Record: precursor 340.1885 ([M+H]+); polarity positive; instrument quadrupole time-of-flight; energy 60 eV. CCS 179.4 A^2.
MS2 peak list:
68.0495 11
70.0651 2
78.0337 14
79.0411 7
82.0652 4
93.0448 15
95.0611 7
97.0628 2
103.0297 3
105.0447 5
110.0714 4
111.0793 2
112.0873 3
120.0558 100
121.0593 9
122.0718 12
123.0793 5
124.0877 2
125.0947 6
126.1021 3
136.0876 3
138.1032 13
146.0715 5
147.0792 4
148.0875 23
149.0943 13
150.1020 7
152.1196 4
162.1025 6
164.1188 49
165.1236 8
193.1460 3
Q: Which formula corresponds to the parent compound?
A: C17H21N7O
Q: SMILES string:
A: CC(C)c1nc2n(n1)CC(NCc1nc(-c3cccnc3)no1)CC2
